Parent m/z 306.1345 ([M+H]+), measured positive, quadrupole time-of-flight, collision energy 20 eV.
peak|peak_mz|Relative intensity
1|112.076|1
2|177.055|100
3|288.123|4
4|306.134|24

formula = C16H19NO5
name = 1-(3,4-dihydro-2H-1,5-benzodioxepine-7-carbonyl)piperidine-3-carboxylic acid
smiles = O=C(O)C1CCCN(C(=O)c2ccc3c(c2)OCCCO3)C1
